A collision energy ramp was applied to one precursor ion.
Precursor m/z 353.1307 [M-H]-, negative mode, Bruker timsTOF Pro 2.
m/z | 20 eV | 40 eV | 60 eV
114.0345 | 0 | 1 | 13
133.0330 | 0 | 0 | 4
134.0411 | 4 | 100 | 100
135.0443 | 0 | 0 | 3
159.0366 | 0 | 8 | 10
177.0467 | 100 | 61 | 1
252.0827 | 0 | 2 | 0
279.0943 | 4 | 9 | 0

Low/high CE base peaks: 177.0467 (C9H6FN2O-) / 134.0411 (C8H5FN-).
Fragments	177.0467 C9H6FN2O-; 134.0411 C8H5FN-; 114.0345 C8H4N-
Formula	C20H19FN2O3
Smiles	c1cc2[nH]c(C(=O)NC(CC(=O)OC)c3ccc(C)cc3)cc2cc1F
Name	methyl 3-[(5-fluoro-1H-indol-2-yl)formamido]-3-(4-methylphenyl)propanoate
